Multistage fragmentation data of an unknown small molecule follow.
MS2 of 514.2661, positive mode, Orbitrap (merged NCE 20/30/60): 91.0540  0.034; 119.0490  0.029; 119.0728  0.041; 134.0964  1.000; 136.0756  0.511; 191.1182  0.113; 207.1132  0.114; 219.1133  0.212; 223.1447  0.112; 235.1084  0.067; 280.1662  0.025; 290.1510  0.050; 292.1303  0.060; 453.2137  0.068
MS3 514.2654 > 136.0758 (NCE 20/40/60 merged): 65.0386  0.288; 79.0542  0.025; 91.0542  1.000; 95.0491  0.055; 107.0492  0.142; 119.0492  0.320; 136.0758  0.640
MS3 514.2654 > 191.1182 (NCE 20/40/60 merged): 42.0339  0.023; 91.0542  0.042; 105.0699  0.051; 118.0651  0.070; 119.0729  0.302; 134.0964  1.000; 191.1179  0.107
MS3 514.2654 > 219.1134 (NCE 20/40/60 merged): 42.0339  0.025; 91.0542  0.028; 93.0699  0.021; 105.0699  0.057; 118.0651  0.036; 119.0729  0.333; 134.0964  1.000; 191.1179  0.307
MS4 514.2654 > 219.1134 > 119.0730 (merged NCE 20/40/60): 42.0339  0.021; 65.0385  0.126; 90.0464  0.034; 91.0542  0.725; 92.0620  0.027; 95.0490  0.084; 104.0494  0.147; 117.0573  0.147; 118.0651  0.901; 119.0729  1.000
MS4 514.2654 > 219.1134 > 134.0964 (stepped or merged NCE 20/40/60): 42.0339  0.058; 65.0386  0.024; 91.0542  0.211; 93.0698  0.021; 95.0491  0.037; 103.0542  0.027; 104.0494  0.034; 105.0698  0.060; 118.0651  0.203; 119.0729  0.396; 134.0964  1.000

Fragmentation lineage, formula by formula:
C26H36N5O6+ -(C18H26N4O5)-> C8H10NO+
C26H36N5O6+ -(C15H21N3O5)-> C11H15N2O+
C26H36N5O6+ -(C14H21N3O4)-> C12H15N2O2+ -(C4H6NO2)-> C8H9N+
C26H36N5O6+ -(C14H21N3O4)-> C12H15N2O2+ -(C3H3NO2)-> C9H12N+
ADDUCT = [M+H]+
FORMULA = C26H35N5O6
CLASS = Amino acids, peptides, and analogues
NAME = DAMGO
SMILES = CC(NC(=O)C(N)Cc1ccc(O)cc1)C(=O)NCC(=O)N(C)C(Cc1ccccc1)C(=O)NCCO
